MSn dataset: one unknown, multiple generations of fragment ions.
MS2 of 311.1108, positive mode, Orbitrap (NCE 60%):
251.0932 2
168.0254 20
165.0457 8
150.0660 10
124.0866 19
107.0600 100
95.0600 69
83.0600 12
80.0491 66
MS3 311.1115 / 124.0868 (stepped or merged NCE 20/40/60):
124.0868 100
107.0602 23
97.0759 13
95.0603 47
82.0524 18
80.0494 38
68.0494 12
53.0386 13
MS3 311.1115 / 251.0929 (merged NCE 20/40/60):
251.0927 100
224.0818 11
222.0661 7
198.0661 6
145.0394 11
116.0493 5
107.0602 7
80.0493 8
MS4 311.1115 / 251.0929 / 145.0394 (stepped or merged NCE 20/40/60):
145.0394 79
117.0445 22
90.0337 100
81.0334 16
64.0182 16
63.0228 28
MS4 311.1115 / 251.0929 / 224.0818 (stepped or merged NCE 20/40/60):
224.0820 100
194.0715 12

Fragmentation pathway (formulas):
C14H14F3N4O+, minus C8H4F3NO gives C6H10N3+
C14H14F3N4O+, minus F3H3 gives C14H11N4O+, minus C6H6N2 gives C8H5N2O+
C14H14F3N4O+, minus F3H3 gives C14H11N4O+, minus CHN gives C13H10N3O+
{"adduct": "[M+H]+", "formula": "C14H13F3N4O", "smiles": "O=C(Nc1ccccc1C(F)(F)F)N1CCc2nc[nH]c2C1", "name": "N-[2-(TRIFLUOROMETHYL)PHENYL]-1H,4H,5H,6H,7H-IMIDAZO[4,5-C]PYRIDINE-5-CARBOXAMIDE"}
